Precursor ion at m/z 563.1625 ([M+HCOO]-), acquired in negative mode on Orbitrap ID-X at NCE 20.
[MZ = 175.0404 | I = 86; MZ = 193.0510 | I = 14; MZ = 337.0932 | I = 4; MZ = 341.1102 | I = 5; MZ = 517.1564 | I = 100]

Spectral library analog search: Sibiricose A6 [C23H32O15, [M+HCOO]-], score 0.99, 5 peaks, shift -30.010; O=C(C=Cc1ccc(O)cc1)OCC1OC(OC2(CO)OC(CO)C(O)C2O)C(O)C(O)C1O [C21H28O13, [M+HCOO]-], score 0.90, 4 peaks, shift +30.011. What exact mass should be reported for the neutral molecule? 518.1636. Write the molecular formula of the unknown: C22H30O14. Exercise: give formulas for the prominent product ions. 517.1564 C22H29O14-; 341.1102 C12H21O11-; 337.0932 C16H17O8-; 193.0510 C10H9O4-; 175.0404 C10H7O3-. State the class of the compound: Phenylpropanoids and polyketides > Cinnamic acids and derivatives > Hydroxycinnamic acids and derivatives. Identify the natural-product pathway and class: Shikimates and Phenylpropanoids / Phenylpropanoids (C6-C3). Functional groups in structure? ester, phenol, alcohol, methoxy, glycoside, benzene ring. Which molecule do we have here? Sibiricose A5. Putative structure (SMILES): COc1cc(C=CC(=O)OC2C(O)C(CO)OC2(CO)OC2OC(CO)C(O)C(O)C2O)ccc1O. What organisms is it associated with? Polygala tenuifolia, Polygala sibirica and 1 more.
